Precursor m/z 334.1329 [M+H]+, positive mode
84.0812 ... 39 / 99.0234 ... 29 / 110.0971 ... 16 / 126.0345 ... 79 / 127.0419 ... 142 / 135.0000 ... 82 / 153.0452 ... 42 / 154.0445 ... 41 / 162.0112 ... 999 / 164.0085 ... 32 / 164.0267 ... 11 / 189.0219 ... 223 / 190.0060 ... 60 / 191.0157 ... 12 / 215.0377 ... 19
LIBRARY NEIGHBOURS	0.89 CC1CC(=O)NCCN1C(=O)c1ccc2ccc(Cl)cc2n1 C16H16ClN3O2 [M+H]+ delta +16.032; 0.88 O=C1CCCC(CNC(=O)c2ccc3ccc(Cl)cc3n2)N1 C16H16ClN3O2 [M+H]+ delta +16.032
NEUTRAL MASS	333.1244
FORMULA	C17H20ClN3O2
PRECURSOR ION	C17H21ClN3O2+
SMILES	O=C(NC(CO)CN1CCCC1)c1ccnc2cc(Cl)ccc12
INSTRUMENT	Bruker timsTOF Pro 2
COLLISION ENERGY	60 eV
